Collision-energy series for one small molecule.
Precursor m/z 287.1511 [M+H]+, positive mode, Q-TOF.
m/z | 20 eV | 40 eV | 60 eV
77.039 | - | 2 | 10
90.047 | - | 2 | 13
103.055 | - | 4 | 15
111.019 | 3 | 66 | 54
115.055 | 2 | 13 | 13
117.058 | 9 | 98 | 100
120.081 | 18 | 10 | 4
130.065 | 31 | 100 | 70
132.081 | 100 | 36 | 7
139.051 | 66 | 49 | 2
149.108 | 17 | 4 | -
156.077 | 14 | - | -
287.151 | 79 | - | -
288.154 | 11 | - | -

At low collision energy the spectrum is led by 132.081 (C9H10N+); at high energy, 117.058 (C8H7N+) takes over.
- Which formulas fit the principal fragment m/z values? 156.077 C6H10N3O2+; 149.108 C9H13N2+; 139.051 C6H7N2O2+; 132.081 C9H10N+; 130.065 C9H8N+; 120.081 C8H10N+; 117.058 C8H7N+; 115.055 C9H7+
- Give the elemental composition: C15H18N4O2
- Please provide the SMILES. CCOc1cc(C(=O)NCC2CC2c2cccnc2)n[nH]1
